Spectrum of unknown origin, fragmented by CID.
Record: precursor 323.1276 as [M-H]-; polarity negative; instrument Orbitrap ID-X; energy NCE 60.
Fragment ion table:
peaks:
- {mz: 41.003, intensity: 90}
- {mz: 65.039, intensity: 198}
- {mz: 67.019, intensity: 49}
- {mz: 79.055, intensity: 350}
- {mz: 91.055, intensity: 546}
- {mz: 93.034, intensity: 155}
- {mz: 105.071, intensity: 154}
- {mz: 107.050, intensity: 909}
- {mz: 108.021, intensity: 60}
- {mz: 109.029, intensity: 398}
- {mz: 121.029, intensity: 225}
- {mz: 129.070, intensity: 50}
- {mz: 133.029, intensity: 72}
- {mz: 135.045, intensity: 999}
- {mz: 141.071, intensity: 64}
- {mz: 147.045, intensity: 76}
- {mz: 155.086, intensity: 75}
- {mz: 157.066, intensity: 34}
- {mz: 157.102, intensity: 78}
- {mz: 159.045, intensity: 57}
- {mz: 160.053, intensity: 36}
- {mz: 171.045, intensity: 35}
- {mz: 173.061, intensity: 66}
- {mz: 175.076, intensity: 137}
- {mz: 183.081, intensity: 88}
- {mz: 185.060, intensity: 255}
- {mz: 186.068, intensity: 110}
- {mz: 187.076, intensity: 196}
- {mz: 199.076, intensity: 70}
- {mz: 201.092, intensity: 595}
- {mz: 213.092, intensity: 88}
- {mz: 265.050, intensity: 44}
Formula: C20H20O4
Class: Isoflavonoids / Pyranoisoflavonoids
Np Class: Shikimates and Phenylpropanoids; Isoflavonoids; Isoflavanones
Name: Glabridin
Smiles: CC1(C)C=Cc2c(ccc3c2OCC(c2ccc(O)cc2O)C3)O1
